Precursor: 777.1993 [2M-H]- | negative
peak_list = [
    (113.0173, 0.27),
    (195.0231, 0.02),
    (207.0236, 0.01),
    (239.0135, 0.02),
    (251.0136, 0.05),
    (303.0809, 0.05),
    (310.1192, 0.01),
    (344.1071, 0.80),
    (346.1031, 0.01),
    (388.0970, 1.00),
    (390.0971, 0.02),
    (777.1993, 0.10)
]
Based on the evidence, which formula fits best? C18H19N3O5S. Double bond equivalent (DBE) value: 11. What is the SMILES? CCOc1ccccc1N1CC(C(=O)NCc2nc(C(=O)O)cs2)CC1=O. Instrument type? Bruker timsTOF Pro 2. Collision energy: 20/40/60 eV combined. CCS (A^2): 264.4.
